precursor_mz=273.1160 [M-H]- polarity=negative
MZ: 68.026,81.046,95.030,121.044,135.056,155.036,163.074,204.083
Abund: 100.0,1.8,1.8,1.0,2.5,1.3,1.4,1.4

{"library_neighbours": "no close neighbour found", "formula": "C14H15FN4O", "fragments": "68.026 C2H2N3-", "name": "N-[(1R,2S)-2-(3-fluorophenyl)cyclopropyl]-3-(1H-1,2,3-triazol-1-yl)propanamide", "smiles": "O=C(CCn1ccnn1)NC1CC1c1cccc(F)c1", "instrument": "Bruker timsTOF Pro 2", "collision_energy": "40 eV", "ccs": "166.8"}
